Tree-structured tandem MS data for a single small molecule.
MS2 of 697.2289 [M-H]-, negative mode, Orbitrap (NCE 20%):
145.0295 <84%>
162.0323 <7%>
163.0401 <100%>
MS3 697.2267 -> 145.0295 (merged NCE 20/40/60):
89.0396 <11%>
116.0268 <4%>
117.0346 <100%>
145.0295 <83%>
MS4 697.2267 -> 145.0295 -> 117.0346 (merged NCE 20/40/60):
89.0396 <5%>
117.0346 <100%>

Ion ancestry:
C39H37O12- -(C30H32O10)-> C9H5O2- -(CO)-> C8H5O-
Question: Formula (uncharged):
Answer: C39H38O12
Question: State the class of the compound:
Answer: Lignans, neolignans and related compounds
Question: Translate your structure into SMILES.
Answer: COc1cc(C(O)C(COC(=O)C=Cc2ccc(O)cc2)Oc2c(OC)cc(C=CCOC(=O)C=Cc3ccc(O)cc3)cc2OC)ccc1O
Question: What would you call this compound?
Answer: Dadahol A
